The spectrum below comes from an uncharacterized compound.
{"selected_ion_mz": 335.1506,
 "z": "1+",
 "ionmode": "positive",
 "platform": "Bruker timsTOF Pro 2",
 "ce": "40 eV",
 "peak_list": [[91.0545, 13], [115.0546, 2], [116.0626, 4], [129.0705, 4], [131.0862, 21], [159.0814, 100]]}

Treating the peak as [M+H]+ leaves a neutral of 335.1506 - 1.0073 = 334.1433 Da.
58 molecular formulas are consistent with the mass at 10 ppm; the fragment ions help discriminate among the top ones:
C12H18N10S -1.0 ppm, 100%
C19H18N4O2 +1.0 ppm, 100%
C19H26OS2 +2.4 ppm, 100%
C14H19ClN8 +3.6 ppm, 100%
C18H22O6 +5.0 ppm, 100%
NOTE: C19H18N4O2 and C18H22O6 tie on coverage -> reporting C19H18N4O2 (+1.0 ppm, RDBE 13)
Consistent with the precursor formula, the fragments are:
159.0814 C11H11O+, loss of C8H8N4O
131.0862 C10H11+, loss of C9H8N4O2
129.0705 C10H9+, loss of C9H10N4O2
116.0626 C9H8+, loss of C10H11N4O2
91.0545 C7H7+, loss of C12H12N4O2; benzyl/tropylium
Formula C19H18N4O2 - structure O=C(NCc1nc(-c2ccccn2)no1)c1ccc2c(c1)CCCC2.
